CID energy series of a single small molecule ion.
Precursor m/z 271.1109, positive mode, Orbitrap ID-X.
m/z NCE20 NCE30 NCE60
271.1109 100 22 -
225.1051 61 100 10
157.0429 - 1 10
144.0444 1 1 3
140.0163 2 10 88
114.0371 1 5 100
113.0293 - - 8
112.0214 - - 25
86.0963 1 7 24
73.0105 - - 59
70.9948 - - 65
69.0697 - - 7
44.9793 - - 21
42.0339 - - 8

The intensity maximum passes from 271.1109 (C12H19N2O3S+) at low energy to 114.0371 (C5H8NS+) at high energy.
- State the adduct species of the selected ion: [M+H]+
- Which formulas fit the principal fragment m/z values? 225.1051 C11H17N2OS+, 140.0163 C6H6NOS+, 114.0371 C5H8NS+, 112.0214 C5H6NS+, 86.0963 C5H12N+
- Proposed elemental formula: C12H18N2O3S
- Which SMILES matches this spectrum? CCC(C)C(NC(=O)c1sc(C)nc1C)C(=O)O
